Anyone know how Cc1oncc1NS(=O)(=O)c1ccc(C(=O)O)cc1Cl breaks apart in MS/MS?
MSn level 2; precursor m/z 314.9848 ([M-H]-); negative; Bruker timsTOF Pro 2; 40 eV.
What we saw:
high [> 30 %]: 119.014 [C7H3O2-] 75.025 [C6H3-]. mid [5–30 %]: 111.000 [C6H4Cl-] 154.990 [C7H4ClO2-] 218.015 170.984 174.962 [C6H4ClO2S-] 126.995 [C6H4ClO-]. low [≤ 5 %]: 135.995.
Ion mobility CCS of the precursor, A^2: 229.6
